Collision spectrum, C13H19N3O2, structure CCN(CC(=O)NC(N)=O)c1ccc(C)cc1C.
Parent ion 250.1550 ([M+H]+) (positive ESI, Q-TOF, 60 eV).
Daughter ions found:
low abundance [<5%]: 106.0655 131.0732 [C9H9N+]. less abundant [5-30%]: 77.0385 [C6H5+] 79.0542 91.0545 [C7H7+] 103.0542 [C8H7+] 118.0650 [C8H8N+] 119.0732 [C8H9N+] 107.0858 [C8H11+] 120.0811 [C8H10N+] 146.0962 [C10H12N+] 162.1277 [C11H16N+]. abundant [>30%]: 134.0969 [C9H12N+] 132.0812 [C9H10N+] 105.0702 [C8H9+] 117.0577 [C8H7N+].
